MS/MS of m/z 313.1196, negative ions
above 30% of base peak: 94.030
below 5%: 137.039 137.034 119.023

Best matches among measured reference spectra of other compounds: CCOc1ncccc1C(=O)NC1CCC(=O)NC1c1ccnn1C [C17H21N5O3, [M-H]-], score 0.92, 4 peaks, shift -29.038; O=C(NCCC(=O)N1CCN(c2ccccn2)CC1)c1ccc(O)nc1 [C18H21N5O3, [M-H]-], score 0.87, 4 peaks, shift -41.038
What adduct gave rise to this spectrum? [M-H]-
Formulas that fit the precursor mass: C17H18N2O4 (+0.7 ppm), C10H15FN8O3 (+5.6 ppm), C17H18F4O (-8.0 ppm), C10H23N2O7P (+8.2 ppm); 50 CHNOPSFCl formulas within 10 ppm
Formula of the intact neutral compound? C17H18N2O4
Assign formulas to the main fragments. 137.034 C6H5N2O2-, 94.030 C5H4NO-
Does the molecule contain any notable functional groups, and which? carboxylic acid, amide, benzene ring, pyridine
In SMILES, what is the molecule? CCOc1ncccc1C(=O)NC(CC(=O)O)c1ccccc1
Instrument: Bruker timsTOF Pro 2
Which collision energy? 60 eV
Collision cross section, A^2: 178.1
